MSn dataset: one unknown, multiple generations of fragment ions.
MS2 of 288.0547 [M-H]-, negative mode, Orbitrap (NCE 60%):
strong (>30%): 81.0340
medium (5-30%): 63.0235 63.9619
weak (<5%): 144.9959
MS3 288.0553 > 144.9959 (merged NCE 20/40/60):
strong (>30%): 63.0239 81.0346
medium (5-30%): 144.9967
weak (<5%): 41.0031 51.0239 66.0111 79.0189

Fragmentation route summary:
C11H14NO6S- -(C6H9NO3)-> C5H5O3S-
{"formula": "C11H15NO6S", "smiles": "CCC1(O)CN(S(=O)(=O)c2cc(C(=O)O)oc2C)C1"}
